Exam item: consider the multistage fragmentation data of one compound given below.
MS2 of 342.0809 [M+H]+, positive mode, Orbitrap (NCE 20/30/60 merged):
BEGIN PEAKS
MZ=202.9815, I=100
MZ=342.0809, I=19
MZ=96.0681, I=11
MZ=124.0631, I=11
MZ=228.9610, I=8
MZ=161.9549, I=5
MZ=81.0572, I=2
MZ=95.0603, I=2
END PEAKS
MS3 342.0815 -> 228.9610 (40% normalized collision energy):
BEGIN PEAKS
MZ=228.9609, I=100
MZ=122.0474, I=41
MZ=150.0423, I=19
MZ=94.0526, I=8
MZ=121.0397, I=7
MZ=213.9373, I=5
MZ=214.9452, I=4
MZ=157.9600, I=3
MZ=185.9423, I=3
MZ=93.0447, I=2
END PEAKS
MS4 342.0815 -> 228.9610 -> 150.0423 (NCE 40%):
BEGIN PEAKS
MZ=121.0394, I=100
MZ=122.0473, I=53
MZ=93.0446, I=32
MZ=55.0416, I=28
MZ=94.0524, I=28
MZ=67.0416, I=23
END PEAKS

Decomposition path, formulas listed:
C14H21BrN3O2+ -(C7H15N)-> C7H6BrN2O2+ -(Br)-> C7H6N2O2+
Formula	C14H20BrN3O2
Name	1-(5-bromo-1-methyl-2-oxo-1,2-dihydropyridin-4-yl)-3-{[1-(propan-2-yl)cyclopropyl]methyl}urea
Smiles	CC(C)C1(CNC(=O)Nc2cc(=O)n(C)cc2Br)CC1
